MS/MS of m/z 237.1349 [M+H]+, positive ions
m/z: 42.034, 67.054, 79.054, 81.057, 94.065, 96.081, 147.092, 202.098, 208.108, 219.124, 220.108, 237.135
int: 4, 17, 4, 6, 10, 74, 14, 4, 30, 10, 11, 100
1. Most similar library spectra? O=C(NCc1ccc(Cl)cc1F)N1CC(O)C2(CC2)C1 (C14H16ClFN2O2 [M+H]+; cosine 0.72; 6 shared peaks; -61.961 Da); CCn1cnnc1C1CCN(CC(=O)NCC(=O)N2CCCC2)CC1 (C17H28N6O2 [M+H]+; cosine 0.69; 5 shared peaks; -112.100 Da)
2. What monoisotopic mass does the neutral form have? 236.1273
3. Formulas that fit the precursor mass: C11H16N4O2 (+1.3 ppm), C11H24OS2 (+3.2 ppm), C8H17FN4O3 (-3.6 ppm), C6H17ClN8 (+4.9 ppm)
4. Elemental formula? C11H16N4O2
5. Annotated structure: NC(=O)c1cc2n(n1)CC1(CCNCC1)OC2
6. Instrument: Orbitrap ID-X
7. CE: NCE 20/30/60 merged
